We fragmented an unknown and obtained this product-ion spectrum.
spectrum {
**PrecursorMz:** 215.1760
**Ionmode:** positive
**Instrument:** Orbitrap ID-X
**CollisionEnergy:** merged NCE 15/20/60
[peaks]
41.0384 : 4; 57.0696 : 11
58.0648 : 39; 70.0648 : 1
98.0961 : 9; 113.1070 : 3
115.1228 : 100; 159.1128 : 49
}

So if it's [M+H]+, the molecule itself is 215.1760 - 1.0073 = 214.1687 Da.
Only C11H22N2O2 is consistent with the accurate mass at 5 ppm (+2.8 ppm, RDBE 2).
Reading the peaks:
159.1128 C7H15N2O2+, loss of butene (C4H8)
115.1228 C6H15N2+, loss of C5H8O2 (Boc group as isobutene + CO2)
98.0961 C6H12N+, loss of C5H11NO2
58.0648 C3H8N+, loss of C8H15NO2
57.0696 C4H9+, loss of C7H14N2O2; butyl cation
Bond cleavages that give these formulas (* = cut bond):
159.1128 *OC(=O)N1CC(C)NCC1C
115.1228 *N1CC(C)NCC1C
98.0961 *CC(C)NCC(*)C
57.0696 *C(C)(C)C
The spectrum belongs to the C11H22N2O2 compound C1(C)CNC(C)CN1C(=O)OC(C)(C)C.
